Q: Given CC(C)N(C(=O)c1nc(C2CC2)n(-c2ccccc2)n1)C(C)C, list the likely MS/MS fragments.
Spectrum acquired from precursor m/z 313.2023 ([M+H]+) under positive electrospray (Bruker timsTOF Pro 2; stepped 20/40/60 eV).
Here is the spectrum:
mz	Int.
77.039	7
117.045	22
211.099	7
212.083	100
229.109	12
230.099	6
271.157	82
313.203	37
Ion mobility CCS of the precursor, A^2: 180.0
